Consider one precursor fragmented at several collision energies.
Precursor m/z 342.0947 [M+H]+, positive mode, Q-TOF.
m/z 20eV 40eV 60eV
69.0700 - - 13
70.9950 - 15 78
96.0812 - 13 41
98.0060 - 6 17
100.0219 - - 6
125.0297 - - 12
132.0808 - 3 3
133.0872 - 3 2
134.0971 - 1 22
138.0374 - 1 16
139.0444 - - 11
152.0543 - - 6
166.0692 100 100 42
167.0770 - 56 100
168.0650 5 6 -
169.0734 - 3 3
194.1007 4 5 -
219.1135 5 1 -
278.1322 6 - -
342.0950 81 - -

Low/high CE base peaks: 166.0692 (C9H12NS+) / 167.0770 (C9H13NS+).
Which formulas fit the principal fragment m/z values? 167.0770 C9H13NS+, 166.0692 C9H12NS+, 138.0374 C7H8NS+, 125.0297 C6H7NS+, 98.0060 C4H4NS+, 69.0700 C5H9+
Formula: C14H19N3O3S2
Propose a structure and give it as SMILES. Cc1noc(C(C)S(=O)(=O)Cc2csc(C3CCCC3)n2)n1
